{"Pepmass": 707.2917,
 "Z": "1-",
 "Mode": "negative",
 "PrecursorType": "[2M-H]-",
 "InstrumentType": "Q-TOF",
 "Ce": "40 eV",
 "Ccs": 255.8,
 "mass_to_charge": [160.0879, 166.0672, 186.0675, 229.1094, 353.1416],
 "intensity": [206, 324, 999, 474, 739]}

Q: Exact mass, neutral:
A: 354.1492
Q: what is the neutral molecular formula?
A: C19H19FN4O2
Q: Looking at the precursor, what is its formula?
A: C38H37F2N8O4-
Q: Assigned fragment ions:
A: 353.1416 C19H18FN4O2-, 229.1094 C12H13N4O-, 186.0675 C10H8N3O-
Q: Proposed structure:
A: Cc1cccc2[nH]c(CNC(=O)N3CCOc4cc(F)ccc4C3)nc12
